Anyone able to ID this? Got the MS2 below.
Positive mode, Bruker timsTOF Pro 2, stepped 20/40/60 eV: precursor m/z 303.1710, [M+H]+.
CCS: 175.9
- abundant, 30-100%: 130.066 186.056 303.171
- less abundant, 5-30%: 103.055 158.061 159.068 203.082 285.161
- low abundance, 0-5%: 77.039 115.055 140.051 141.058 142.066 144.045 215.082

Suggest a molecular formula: C17H22N2O3. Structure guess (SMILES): Cc1c(C(=O)NCC(C)(O)C(C)C)c2ccccc2[nH]c1=O.
